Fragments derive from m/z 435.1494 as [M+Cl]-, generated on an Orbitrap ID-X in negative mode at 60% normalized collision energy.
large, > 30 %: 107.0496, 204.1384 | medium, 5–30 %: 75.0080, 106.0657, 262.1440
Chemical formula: C22H25FN2O4. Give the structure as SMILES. Cc1cccc(OCC(=O)NC2CCCC(OC(=O)Nc3ccc(F)cc3)C2)c1.
